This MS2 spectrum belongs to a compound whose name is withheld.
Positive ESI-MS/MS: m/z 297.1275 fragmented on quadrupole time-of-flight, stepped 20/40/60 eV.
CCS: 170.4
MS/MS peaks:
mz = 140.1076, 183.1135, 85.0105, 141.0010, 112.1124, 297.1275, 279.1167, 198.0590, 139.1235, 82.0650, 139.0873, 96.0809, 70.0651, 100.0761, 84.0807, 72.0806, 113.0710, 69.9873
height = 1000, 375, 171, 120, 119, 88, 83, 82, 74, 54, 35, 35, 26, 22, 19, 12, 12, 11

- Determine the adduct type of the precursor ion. [M+H]+
- Composition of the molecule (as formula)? C14H20N2O3S
- Top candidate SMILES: CSc1ccc(C(=O)NCC(C)N2CCCCC2=O)o1
- Name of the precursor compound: 5-(methylsulfanyl)-N-[2-(2-oxopiperidin-1-yl)propyl]furan-2-carboxamide
